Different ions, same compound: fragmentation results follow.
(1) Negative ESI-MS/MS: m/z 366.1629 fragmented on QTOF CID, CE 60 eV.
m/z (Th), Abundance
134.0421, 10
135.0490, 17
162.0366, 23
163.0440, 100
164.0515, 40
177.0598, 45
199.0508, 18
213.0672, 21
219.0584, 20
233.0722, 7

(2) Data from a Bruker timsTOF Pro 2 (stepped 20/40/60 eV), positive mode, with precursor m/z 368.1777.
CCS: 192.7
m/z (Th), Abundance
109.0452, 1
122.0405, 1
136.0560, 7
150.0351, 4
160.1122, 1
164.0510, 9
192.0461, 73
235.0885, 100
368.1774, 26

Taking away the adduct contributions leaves 367.1702 from 366.1629 as [M-H]-, 367.1704 from 368.1777 as [M+H]+.
Formula	C21H22FN3O2
Fragments	from the [M+H]+ precursor, 235.0885 C12H12FN2O2+; 192.0461 C10H7FNO2+; 164.0510 C9H7FNO+; 150.0351 C8H5FNO+; 136.0560 C8H7FN+
Smiles	c12ccccc1N(CCNC(=O)c1cc3c(cc1F)NC(=O)CC3)C(C)C2
